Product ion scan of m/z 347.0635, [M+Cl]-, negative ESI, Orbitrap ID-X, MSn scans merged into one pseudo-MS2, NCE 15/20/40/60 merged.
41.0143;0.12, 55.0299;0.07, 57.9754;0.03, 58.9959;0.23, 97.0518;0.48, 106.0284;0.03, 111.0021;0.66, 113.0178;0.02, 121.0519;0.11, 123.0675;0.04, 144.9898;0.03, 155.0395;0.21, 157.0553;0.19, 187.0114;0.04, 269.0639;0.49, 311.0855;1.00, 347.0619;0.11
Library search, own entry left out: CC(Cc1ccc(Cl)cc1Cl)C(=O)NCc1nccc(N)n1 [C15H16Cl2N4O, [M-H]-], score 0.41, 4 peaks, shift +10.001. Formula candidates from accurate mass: C10H16N8S2 (+0.5 ppm), C14H17FN2O3S (-0.9 ppm), C22H13FO (-3.0 ppm); 27 CHNOPSFCl formulas within 5 ppm. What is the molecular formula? C10H16N8S2. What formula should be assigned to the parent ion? C10H16ClN8S2-. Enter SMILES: CN=C(NC#N)NCCSCc1csc(N=C(N)N)n1. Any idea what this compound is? Tiotidine.
